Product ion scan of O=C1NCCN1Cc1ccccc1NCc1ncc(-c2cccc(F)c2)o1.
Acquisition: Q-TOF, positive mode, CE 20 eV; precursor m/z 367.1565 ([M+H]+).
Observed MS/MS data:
281.109 100
176.051 20
99.056 16
118.066 9
269.109 7
164.051 5
367.157 3
